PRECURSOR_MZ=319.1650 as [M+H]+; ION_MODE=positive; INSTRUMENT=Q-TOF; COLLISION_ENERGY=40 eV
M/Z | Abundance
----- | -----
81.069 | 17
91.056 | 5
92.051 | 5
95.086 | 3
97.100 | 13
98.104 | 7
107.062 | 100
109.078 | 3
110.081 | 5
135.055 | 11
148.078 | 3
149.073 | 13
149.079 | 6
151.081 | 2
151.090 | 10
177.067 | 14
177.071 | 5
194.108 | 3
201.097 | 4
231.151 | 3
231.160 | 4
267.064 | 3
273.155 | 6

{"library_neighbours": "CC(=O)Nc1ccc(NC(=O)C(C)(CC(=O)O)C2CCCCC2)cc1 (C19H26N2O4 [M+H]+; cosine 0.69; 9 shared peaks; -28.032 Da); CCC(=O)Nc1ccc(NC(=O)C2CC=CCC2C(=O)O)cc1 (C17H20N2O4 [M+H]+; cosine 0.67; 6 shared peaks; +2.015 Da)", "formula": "C17H22N2O4", "smiles": "CC(=O)Nc1ccc(NC(=O)CC2(C(=O)O)CCCCC2)cc1"}
